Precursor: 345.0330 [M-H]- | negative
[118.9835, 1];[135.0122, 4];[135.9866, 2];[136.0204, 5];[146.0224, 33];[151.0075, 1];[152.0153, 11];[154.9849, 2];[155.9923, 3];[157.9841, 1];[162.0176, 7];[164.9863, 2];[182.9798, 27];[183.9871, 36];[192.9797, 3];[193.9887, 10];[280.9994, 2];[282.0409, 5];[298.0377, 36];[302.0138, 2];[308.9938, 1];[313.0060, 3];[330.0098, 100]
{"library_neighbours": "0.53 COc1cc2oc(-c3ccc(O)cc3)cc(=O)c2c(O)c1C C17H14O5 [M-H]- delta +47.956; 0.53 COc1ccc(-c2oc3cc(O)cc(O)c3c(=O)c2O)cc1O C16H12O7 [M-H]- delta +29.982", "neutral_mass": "346.0399", "formula": "C14H10F4N2O2S", "fragments": "330.0098 C13H6F4N2O2S-; 282.0409 C13H6F4N2O-; 183.9871 C7H3FNO2S-; 182.9798 C7H2FNO2S-; 155.9923 C6H3FNOS-; 146.0224 C6H3F3N-; 136.0204 C7H3FNO-; 135.0122 C7H2FNO-", "smiles": "CS(=O)c1ccc(NC(=O)c2ccc(C(F)(F)F)nc2)cc1F", "name": "N-(3-fluoro-4-methanesulfinylphenyl)-6-(trifluoromethyl)pyridine-3-carboxamide", "instrument": "Bruker timsTOF Pro 2", "collision_energy": "40 eV", "ccs": "172.9"}
